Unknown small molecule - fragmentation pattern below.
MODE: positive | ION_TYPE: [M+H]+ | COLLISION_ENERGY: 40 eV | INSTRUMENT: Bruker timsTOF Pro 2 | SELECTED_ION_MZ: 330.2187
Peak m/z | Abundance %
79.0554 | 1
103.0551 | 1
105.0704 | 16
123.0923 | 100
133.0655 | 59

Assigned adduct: [M+H]+. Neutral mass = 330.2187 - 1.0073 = 329.2114 Da.
Taking C19H27N3O2 from the 19 candidates at 10 ppm (+3.3 ppm error, RDBE 8).
Annotated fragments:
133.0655 C9H9O+, loss of C10H19N3O
123.0923 C7H11N2+, loss of C12H17NO2
105.0704 C8H9+, loss of C11H19N3O2
Bond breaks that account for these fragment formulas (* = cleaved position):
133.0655 *C(=O)c1ccc(C)c(C)c1
123.0923 *Cc1c(C)nn(C)c1C
105.0704 *c1ccc(C)c(C)c1
Final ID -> COCCN(Cc1c(C)nn(C)c1C)C(=O)c1ccc(C)c(C)c1 | C19H27N3O2
